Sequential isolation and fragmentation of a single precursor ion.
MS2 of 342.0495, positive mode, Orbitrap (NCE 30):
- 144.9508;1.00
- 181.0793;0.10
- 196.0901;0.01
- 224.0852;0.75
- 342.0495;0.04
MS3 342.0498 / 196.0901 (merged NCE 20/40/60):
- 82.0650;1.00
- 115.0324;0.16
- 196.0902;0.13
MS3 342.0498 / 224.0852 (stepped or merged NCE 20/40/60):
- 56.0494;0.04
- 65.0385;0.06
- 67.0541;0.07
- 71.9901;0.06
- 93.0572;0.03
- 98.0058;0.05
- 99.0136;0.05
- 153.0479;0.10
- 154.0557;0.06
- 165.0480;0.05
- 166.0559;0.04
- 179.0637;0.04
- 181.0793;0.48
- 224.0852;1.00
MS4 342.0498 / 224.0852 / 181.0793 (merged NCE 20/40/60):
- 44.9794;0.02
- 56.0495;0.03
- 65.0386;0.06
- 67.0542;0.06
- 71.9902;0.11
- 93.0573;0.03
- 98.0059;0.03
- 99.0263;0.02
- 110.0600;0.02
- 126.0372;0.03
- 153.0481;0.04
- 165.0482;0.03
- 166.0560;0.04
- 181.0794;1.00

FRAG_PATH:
C14H17ClN3OS2+, minus C5H3ClOS gives C9H14N3S+
C14H17ClN3OS2+, minus C4H3ClS gives C10H14N3OS+, minus CHNO gives C9H13N2S+
Adduct	[M+H]+
Formula	C14H16ClN3OS2
Smiles	CCc1nnc(C2CCN(C(=O)c3ccc(Cl)s3)CC2)s1
